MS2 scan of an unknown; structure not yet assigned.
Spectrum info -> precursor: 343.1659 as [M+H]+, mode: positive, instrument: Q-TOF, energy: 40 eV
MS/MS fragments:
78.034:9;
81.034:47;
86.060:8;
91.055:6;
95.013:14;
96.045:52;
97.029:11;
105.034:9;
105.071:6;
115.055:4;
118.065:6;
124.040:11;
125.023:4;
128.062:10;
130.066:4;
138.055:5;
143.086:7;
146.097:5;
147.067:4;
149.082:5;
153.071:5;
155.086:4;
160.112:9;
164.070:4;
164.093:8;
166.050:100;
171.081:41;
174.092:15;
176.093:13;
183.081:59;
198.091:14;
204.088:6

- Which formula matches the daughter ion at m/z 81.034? C5H5O+
- Candidate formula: C19H22N2O4
- Total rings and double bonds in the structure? 10
- Can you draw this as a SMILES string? CC(=O)NCc1ccc(C(=O)N2CC(c3ccccc3)OCC2C)o1
